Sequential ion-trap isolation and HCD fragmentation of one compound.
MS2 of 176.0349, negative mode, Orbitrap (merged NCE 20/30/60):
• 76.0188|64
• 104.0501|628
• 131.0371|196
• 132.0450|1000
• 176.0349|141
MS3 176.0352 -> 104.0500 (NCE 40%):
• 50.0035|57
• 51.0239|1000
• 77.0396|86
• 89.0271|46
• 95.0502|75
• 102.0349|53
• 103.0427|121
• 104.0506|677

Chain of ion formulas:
C9H6NO3- -(C2O3)-> C7H6N-
Q: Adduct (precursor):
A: [M-H]-
Q: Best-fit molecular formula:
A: C9H7NO3
Q: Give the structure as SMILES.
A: O=C(O)c1ccc(-c2ccco2)[nH]1
